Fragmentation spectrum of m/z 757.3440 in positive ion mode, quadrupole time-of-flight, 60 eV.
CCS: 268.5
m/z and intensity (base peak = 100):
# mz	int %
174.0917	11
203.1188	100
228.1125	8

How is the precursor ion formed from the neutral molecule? [2M+H]+
Molecular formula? C21H22N4O3
State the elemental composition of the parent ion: C42H45N8O6+
Main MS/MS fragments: 228.1125 C13H14N3O+; 203.1188 C12H15N2O+; 174.0917 C11H12NO+
Give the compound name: N-(2-{[5-(4-methoxyphenyl)-1,2,4-oxadiazol-3-yl]methyl}-1,2,3,4-tetrahydroisoquinolin-5-yl)acetamide
Enter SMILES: COc1ccc(-c2nc(CN3CCc4c(cccc4NC(C)=O)C3)no2)cc1
